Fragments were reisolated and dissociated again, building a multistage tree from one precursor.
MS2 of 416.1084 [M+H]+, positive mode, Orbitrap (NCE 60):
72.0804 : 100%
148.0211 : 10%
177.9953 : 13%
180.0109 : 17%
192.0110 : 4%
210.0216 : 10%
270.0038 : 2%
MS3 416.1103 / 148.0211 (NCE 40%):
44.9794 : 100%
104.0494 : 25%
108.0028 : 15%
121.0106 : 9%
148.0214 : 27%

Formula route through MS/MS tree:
C20H22N3O3S2+, minus C12H16N2O3S gives C8H6NS+
What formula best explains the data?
C20H21N3O3S2
Molecular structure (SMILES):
C(=O)(OC)c1c(NC(=O)c2nc3ccccc3s2)sc2c1CCN(C(C)C)C2
